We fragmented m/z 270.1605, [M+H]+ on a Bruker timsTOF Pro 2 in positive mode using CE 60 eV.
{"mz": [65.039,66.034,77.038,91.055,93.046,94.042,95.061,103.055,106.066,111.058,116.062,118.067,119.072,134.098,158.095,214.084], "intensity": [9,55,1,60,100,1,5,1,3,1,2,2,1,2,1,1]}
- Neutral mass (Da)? 269.1528
- Formula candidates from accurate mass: C8H21ClFN7 (+0.5 ppm), C16H19N3O (+1.5 ppm), C13H20FN3O2 (-2.7 ppm); 12 CHNOPSFCl formulas within 10 ppm
- Predicted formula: C16H19N3O
- Annotate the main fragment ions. 93.046 C5H5N2+; 91.055 C7H7+; 66.034 C4H4N+
- How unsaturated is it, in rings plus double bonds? 9
- 2D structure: Cc1cnc(C(=O)N(c2ccccc2C)C(C)C)cn1
